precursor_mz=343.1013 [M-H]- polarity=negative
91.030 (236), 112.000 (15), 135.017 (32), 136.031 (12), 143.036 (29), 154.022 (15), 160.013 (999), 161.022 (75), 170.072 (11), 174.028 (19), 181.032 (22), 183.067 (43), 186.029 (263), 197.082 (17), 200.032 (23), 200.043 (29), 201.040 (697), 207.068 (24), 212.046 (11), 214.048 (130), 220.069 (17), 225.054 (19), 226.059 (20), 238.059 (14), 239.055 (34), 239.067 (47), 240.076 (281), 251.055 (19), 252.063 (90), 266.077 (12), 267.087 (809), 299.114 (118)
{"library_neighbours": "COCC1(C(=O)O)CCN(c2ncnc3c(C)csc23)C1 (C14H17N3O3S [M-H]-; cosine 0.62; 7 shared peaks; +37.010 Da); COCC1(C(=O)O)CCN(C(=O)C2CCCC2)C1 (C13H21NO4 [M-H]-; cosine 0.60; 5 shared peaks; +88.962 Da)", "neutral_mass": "344.1096", "formula": "C14H15F3N4O3", "smiles": "COCC1(C(=O)O)CCN(c2nccn3nc(C(F)(F)F)cc23)C1", "instrument": "Bruker timsTOF Pro 2", "collision_energy": "40 eV", "ccs": "178.3"}
